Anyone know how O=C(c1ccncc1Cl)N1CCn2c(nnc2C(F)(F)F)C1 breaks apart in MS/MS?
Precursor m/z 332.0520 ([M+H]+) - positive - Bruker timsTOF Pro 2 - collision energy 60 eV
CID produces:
111.995 100
84.984 70
139.990 22 C6H3ClNO+
76.019 8 C5H2N+
